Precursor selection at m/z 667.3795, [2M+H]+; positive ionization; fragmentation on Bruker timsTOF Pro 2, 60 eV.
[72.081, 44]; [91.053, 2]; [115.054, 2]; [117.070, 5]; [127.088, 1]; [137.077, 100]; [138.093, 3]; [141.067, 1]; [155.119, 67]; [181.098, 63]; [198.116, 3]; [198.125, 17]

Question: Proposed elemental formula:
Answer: C18H24FN3O2
Question: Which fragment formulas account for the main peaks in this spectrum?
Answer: 155.119 C8H15N2O+, 117.070 C9H9+, 72.081 C4H10N+
Question: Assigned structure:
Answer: Cc1ccc(C(C)NC(=O)NCC2CC(=O)N(C3CC3)C2)cc1F
Question: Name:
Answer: 3-[(1-cyclopropyl-5-oxopyrrolidin-3-yl)methyl]-1-[1-(3-fluoro-4-methylphenyl)ethyl]urea
